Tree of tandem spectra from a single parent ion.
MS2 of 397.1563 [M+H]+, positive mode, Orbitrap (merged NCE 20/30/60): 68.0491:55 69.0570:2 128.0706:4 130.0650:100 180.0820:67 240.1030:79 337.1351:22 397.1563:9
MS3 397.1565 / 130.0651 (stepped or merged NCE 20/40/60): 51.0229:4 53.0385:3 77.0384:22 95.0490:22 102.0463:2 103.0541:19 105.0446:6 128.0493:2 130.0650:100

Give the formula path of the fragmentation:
C22H22FN2O4+, minus C13H14FNO4 gives C9H8N+
1. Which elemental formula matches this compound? C22H21FN2O4
2. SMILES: COC(=O)C1CC(Oc2ccccc2F)CN1C(=O)Cc1c[nH]c2ccccc12
